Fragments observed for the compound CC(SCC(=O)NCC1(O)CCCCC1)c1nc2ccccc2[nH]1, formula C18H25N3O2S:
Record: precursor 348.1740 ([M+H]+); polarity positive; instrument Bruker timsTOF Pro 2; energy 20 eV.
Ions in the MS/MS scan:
112.1126  10 / 130.1237  6 / 145.0769  12 / 154.1234  49 / 177.0490  36 / 219.0595  34 / 221.0573  2 / 237.0699  2 / 330.1643  19 / 348.1752  100
